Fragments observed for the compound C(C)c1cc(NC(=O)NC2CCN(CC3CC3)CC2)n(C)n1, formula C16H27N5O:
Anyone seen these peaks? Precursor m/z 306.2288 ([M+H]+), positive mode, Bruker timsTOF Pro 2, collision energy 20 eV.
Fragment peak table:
126.103 : 548 C6H12N3+ / 138.127 : 52 C9H16N+ / 152.082 : 201 C7H10N3O+ / 155.154 : 96 C9H19N2+ / 181.134 : 1000 C10H17N2O+ / 306.230 : 418 C16H28N5O+
CCS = 181.1
